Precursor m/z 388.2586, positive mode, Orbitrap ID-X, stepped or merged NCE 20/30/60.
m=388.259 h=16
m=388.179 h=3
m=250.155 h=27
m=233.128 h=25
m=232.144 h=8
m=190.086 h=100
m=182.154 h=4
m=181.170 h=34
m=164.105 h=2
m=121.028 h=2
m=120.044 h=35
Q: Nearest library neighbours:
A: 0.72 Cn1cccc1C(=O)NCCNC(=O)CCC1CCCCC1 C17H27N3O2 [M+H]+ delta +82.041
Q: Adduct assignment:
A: [M+H]+
Q: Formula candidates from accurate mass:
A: C12H31F2N9O3 (-1.2 ppm), C22H33N3O3 (-2.2 ppm), C18H29N9O (+4.7 ppm); 16 CHNOPSFCl formulas within 5 ppm
Q: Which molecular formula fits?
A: C22H33N3O3
Q: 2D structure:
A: CC(C)C(=O)Nc1ccc(C(=O)NCCNC(=O)CCC2CCCCC2)cc1
